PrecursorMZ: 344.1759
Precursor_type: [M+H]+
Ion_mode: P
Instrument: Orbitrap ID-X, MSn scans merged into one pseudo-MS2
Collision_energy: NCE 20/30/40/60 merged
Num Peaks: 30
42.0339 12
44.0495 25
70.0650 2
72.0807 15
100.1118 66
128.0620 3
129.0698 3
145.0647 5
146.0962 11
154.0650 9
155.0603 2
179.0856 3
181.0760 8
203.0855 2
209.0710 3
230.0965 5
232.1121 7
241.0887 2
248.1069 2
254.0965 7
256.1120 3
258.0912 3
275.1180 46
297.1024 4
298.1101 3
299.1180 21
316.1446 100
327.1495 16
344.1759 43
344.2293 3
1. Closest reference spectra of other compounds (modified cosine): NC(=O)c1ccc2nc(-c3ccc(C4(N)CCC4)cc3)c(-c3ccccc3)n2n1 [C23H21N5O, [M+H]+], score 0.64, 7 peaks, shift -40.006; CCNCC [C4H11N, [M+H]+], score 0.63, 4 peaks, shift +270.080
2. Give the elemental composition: C22H21N3O
3. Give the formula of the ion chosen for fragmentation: C22H22N3O+
4. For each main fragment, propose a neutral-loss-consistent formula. 327.1495 C22H19N2O+; 316.1446 C20H18N3O+; 299.1180 C20H15N2O+; 275.1180 C18H15N2O+; 44.0495 C2H6N+
5. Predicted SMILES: C1CCC1(N)c1ccc(-c2ncc(C(N)=O)cc2-c2ccccc2)cc1
6. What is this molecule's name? AZD-26
